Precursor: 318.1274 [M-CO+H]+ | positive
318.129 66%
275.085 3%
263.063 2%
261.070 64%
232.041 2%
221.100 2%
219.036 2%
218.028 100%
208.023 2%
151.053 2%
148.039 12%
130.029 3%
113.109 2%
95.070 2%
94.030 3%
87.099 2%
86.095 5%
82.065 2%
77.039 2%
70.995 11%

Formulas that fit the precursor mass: C17H19N3O3S (+0.9 ppm), C14H23ClF3NOS (+2.7 ppm), C12H14F3N7O2 (-3.1 ppm), C10H22ClFN5O3P (+5.1 ppm), C14H20ClF4NO2 (+9.2 ppm); 72 CHNOPSFCl formulas within 10 ppm
Formula: C17H19N3O3S
For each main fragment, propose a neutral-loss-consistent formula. 261.070 C13H13N2O2S+; 218.028 C11H8NO2S+; 86.095 C5H12N+
Structure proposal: CC1(C)C(=O)NCCN1Cc1csc(-c2cccc(C(=O)O)c2)n1
MS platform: Bruker timsTOF Pro 2
Energy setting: stepped 20/40/60 eV
Collision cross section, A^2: 167.9
